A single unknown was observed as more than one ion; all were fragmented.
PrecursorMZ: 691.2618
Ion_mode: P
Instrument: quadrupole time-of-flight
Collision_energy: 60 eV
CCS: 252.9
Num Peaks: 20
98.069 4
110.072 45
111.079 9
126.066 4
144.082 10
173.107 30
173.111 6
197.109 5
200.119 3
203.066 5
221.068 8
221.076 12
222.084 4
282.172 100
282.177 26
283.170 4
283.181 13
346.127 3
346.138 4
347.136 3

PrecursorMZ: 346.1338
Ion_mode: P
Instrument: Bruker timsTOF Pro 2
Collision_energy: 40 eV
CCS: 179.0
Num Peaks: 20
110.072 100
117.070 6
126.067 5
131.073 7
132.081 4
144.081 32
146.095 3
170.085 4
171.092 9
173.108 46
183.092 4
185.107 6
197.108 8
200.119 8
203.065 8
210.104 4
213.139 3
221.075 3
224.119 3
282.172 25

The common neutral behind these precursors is 345.1273 from 691.2618 as [2M+H]+, 345.1265 from 346.1338 as [M+H]+.
formula	C16H19N5O2S
fragments	from the [2M+H]+ precursor, 221.076 C11H13N2OS+; 173.107 C11H13N2+; 110.072 C5H8N3+
name	3-({[1-(2,5-dimethylphenyl)-1H-imidazol-2-yl]sulfonyl}methyl)-4,5-dimethyl-4H-1,2,4-triazole
smiles	Cc1ccc(C)c(-n2ccnc2S(=O)(=O)Cc2nnc(C)n2C)c1
